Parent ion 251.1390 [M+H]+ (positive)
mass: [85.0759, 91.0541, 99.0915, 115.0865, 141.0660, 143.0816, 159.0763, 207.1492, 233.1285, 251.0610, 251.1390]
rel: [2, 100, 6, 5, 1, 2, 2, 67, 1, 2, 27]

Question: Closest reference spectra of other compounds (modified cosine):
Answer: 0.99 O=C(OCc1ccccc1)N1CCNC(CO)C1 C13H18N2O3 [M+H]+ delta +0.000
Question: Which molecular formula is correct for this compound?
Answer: C13H18N2O3
Question: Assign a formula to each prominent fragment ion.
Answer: 207.1492 C12H19N2O+, 115.0865 C5H11N2O+, 99.0915 C5H11N2+, 91.0541 C7H7+
Question: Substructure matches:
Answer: alcohol; secondary amine; carbamate; benzene ring; piperazine
Question: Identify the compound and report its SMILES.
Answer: O=C(OCc1ccccc1)N1CCNCC1CO
Question: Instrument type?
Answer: Orbitrap ID-X
Question: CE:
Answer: 15% (normalized)
